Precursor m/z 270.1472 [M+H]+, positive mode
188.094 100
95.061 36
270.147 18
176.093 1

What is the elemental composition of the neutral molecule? C13H15N7. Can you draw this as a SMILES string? Cn1cc(CNc2ncnc3c2ncn3C2CC2)cn1. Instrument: Bruker timsTOF Pro 2. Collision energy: 20 eV.
